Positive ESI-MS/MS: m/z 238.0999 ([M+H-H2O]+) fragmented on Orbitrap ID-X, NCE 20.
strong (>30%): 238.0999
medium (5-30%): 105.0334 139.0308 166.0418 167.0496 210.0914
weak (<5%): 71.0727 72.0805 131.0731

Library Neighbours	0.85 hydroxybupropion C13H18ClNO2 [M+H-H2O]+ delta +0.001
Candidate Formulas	C9H19FNO4P (-1.5 ppm), C13H18ClNO2 (+2.3 ppm), C9H11F2N7 (-4.7 ppm); 9 CHNOPSFCl formulas within 5 ppm
Formula	C13H18ClNO2
Fragments	166.0418 C9H9ClN+, 139.0308 C8H8Cl+, 105.0334 C7H5O+, 72.0805 C4H10N+, 71.0727 C4H9N+
Class	Oxazinanes
Name	Radafaxine
Smiles	CC1NC(C)(C)COC1(O)c1cccc(Cl)c1
